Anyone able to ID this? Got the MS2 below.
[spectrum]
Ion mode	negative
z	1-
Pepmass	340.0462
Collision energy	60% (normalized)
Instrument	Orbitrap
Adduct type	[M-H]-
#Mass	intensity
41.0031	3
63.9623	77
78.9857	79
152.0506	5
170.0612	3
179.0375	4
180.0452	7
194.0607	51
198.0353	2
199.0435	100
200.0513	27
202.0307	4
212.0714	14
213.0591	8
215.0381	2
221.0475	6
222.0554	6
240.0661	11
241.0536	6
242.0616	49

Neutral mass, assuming [M-H]-: 340.0462 + 1.0073 = 341.0535 Da.
Elemental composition C15H13F2NO4S (+0.4 ppm, RDBE 9), picked from 52 formulas within 5 ppm.
Major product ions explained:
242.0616 C14H9FNO2-, loss of CH3FO2S
213.0591 C13H8FNO-, loss of C2H4FO3S
200.0513 C12H7FNO-, loss of C3H5FO3S
78.9857 CH3O2S-, loss of C14H9F2NO2
63.9623 O2S-, loss of C15H12F2NO2
Putative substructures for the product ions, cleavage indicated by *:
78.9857 *S(C)(=O)=O
The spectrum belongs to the C15H13F2NO4S compound CC(=O)c1ccc(NS(C)(=O)=O)c(Oc2ccc(F)cc2F)c1.
Class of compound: Benzenoids > Benzene and substituted derivatives > Diphenylethers
